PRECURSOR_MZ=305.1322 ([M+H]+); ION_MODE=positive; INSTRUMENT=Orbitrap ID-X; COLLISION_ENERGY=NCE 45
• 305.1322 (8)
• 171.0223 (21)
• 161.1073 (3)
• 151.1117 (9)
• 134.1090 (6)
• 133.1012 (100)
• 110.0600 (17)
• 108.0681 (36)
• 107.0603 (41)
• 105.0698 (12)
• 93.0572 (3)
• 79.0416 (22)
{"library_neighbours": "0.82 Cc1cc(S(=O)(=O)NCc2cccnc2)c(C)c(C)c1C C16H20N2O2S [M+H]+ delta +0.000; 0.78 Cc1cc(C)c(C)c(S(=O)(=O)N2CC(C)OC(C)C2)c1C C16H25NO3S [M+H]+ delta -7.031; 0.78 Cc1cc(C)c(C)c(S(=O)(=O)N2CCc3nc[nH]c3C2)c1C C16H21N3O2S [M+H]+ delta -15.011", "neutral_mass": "304.1245", "candidate_formulas": "C9H20N8S2 (-1.0 ppm), C16H20N2O2S (+1.2 ppm), C14H25O3PS (-4.2 ppm); 22 CHNOPSFCl formulas within 5 ppm", "formula": "C16H20N2O2S", "fragments": "171.0223 C6H7N2O2S+; 133.1012 C10H13+; 108.0681 C6H8N2+; 107.0603 C6H7N2+; 79.0416 C5H5N+", "groups": "sulfonamide; benzene ring; pyridine", "smiles": "Cc1cc(C)c(C)c(S(=O)(=O)NCc2ccccn2)c1C"}
